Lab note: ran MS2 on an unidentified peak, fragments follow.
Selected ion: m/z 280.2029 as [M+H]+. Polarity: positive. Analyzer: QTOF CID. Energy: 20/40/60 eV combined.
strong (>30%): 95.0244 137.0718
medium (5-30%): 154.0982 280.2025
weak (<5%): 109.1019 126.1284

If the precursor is [M+H]+, then M = 280.2029 - 1.0073 = 279.1956 Da.
Formula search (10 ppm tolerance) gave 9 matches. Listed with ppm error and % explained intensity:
C8H25N9S +0.9 ppm, 4%
C15H25N3O2 +3.4 ppm, 100%
C10H26ClN7 +6.5 ppm, 2%
C8H22FN9O +8.9 ppm, 4%
C10H23F2N7 -9.6 ppm, 4%
Fragment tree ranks C15H25N3O2 first (+3.4 ppm, RDBE 5).
The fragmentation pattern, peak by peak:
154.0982 C7H12N3O+, loss of C8H14O
137.0718 C7H9N2O+, loss of C8H17NO
126.1284 C8H16N+, loss of C7H10N2O2
109.1019 C8H13+, loss of C7H13N3O2
95.0244 C4H3N2O+, loss of C11H23NO
Substructures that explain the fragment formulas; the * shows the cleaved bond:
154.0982 *NC(=O)c1cnn(CCC)c1
137.0718 *C(=O)c1cnn(CCC)c1
95.0244 *C(=O)c1cnn(*)c1
Candidate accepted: CCCn1cc(C(=O)NCC2CCOC2C(C)C)cn1, C15H25N3O2.
Heads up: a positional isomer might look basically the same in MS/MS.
